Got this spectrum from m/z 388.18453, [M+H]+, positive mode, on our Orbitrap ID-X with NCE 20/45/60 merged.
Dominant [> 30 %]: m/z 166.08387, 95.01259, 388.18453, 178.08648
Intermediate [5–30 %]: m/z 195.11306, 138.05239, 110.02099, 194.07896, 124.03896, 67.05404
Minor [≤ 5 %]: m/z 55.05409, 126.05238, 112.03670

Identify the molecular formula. C18H24F3N3O3. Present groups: amide, tertiary amine, piperidine, furan, trifluoromethyl. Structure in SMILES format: N(C(=O)C1CCCN(CC(F)(F)F)C1)C1CCN(C(=O)c2ccco2)CC1.
